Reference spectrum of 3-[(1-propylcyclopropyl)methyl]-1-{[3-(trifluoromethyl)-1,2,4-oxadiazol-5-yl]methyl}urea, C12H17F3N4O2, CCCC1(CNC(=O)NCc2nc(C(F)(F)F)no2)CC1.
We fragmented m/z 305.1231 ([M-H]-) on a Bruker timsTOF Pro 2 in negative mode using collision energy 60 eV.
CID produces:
Peak m/z | 68.9964 | 71.0256 | 96.0200 | 96.0240 | 111.0159 | 126.0091 | 146.0174
I | 46 | 20 | 100 | 21 | 28 | 19 | 78
assignment | CF3- | C2H3N2O- | C3H2N3O- | - | C2H2F3N2- | C4HFN3O- | C4H2F2N3O-
